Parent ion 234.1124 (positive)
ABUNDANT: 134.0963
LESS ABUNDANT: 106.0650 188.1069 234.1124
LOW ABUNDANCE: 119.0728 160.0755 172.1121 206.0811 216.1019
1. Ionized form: [M+H]+
2. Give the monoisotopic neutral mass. 233.1052
3. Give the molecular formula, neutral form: C13H15NO3
4. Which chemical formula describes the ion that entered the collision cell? C13H16NO3+
5. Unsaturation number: 7
6. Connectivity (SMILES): CCc1ccccc1N1CC(C(=O)O)CC1=O
7. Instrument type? Orbitrap ID-X
8. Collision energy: NCE 30%
